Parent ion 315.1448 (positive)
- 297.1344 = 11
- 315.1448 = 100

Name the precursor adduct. [M+H]+. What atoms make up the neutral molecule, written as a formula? C16H18N4O3. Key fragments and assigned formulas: 297.1344 C16H17N4O2+. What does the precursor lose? H2O (water) to 297.1344. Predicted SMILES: Cc1cc(Nc2ccccc2C(=O)O)nc(N2CCOCC2)n1. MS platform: Orbitrap ID-X. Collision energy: NCE 20.
